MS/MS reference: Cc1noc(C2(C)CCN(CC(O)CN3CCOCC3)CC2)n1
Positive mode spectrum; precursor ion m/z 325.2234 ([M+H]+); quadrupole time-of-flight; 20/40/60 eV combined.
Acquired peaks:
STRONG, > 30 %: 100.0761 / 144.1022 / 194.1291 / 238.1553 / 325.2240
MEDIUM, 5–30 %: 69.0453 / 110.0968
